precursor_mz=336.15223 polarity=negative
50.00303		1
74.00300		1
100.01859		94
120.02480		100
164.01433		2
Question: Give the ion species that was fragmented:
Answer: [M-H]-
Question: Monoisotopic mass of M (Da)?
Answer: 337.1590
Question: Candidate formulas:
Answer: C14H28ClN3O2S (+1.3 ppm), C20H20FN3O (+1.4 ppm), C8H23F3N7O2P (-2.3 ppm); 20 CHNOPSFCl formulas within 5 ppm
Question: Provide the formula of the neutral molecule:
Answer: C20H20FN3O
Question: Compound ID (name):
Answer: 4-cyano-2-fluoro-N-[4-(2-methylpiperidin-1-yl)phenyl]benzamide
Question: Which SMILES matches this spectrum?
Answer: CC1CCCCN1c1ccc(NC(=O)c2ccc(C#N)cc2F)cc1
Question: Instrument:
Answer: Orbitrap ID-X
Question: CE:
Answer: 60% (normalized)
